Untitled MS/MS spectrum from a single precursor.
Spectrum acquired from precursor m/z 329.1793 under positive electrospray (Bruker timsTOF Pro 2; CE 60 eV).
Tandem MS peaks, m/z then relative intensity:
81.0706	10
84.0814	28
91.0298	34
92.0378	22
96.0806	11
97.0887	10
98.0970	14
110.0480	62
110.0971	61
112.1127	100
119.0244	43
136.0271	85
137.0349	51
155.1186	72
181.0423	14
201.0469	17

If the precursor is [M+H]+, then M = 329.1793 - 1.0073 = 328.1720 Da.
Formula: C15H22F2N4O2, +2.9 ppm, RDBE 6 (one of 36 candidates at 10 ppm).
Fragment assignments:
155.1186 C8H15N2O+, loss of C7H8F2N2O
137.0349 C6H5N2O2+, loss of C9H18F2N2
136.0271 C6H4N2O2+, loss of C9H19F2N2
112.1127 C7H14N+, loss of C8H9F2N3O2
110.0971 C7H12N+, loss of C8H11F2N3O2
Fragment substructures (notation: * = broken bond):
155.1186 *C(=O)NCC1CCCN(C)C1
137.0349 *Oc1ncccc1NC(*)=O
136.0271 *Oc1ncccc1NC(*)=O
112.1127 *CC1CCCN(C)C1
ID: CN1CCCC(CNC(=O)Nc2cccnc2OCC(F)F)C1  FORMULA: C15H22F2N4O2
